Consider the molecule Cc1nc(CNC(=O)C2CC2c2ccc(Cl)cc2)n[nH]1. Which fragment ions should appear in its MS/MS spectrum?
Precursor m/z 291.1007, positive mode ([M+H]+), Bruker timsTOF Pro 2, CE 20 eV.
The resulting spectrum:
strong (>30%): 113.0829 144.0577 179.0263 291.1011
medium (5-30%): 96.0565 143.0499 273.0913
weak (<5%): 115.0549 151.0314
